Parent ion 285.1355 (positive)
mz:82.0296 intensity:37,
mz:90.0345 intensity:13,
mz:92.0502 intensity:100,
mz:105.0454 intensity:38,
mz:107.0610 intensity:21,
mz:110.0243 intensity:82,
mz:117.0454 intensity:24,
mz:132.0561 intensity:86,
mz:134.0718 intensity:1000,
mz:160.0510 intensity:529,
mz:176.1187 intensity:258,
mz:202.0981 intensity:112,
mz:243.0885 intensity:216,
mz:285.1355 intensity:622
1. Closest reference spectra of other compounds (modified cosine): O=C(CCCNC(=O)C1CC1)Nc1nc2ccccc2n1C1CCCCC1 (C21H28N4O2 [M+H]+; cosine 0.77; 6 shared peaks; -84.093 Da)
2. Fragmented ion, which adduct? [M+H]+
3. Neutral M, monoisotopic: 284.1273
4. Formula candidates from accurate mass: C9H22Cl2N6 (-0.3 ppm), C8H16N10S (+0.7 ppm), C15H16N4O2 (+3.2 ppm), C9H18F2N4O4 (-4.9 ppm); 26 CHNOPSFCl formulas within 10 ppm
5. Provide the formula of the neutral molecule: C15H16N4O2
6. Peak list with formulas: 243.0885 C12H11N4O2+; 202.0981 C11H12N3O+; 176.1187 C10H14N3+; 160.0510 C8H6N3O+; 134.0718 C7H8N3+
7. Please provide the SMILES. CC(C)n1c(NC(=O)Cc2ccon2)nc2ccccc21
8. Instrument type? Bruker timsTOF Pro 2
9. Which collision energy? stepped 20/40/60 eV
10. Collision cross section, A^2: 163.0
